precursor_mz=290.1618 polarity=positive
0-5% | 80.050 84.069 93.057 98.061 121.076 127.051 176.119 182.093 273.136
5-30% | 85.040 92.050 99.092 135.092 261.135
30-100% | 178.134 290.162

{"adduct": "[M+H]+", "neutral_mass": "289.1539", "formula": "C14H19N5O2", "precursor_ion": "C14H20N5O2+", "groups": "amide; tertiary amine; urea; pyridine; piperazine", "smiles": "O=C1NCC(C(=O)N2CCN(Cc3ccccn3)CC2)N1", "instrument": "Bruker timsTOF Pro 2", "collision_energy": "stepped 20/40/60 eV", "ccs": "159.3"}
